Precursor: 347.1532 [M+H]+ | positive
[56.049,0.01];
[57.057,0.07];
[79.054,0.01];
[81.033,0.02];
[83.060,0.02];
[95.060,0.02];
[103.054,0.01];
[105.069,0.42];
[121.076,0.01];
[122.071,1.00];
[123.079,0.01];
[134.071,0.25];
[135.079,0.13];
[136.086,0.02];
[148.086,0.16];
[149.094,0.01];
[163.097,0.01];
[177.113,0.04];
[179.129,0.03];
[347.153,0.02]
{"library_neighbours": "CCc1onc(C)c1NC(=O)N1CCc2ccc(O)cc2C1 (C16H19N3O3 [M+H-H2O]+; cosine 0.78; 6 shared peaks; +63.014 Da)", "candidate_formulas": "C9H26N6O4S2 (+0.7 ppm), C17H22N4O2S (-1.2 ppm), C17H28ClO3P (-1.5 ppm); 32 CHNOPSFCl formulas within 5 ppm", "formula": "C17H22N4O2S", "fragments": "148.086 C8H10N3+, 135.079 C7H9N3+, 134.071 C7H8N3+, 122.071 C6H8N3+, 105.069 C8H9+", "smiles": "Cc1ccc(N2CC(N(C)S(=O)(=O)CCc3ccccc3)C2)nn1", "name": "N-methyl-N-[1-(6-methylpyridazin-3-yl)azetidin-3-yl]-2-phenylethane-1-sulfonamide", "instrument": "Orbitrap ID-X", "collision_energy": "45% (normalized)"}
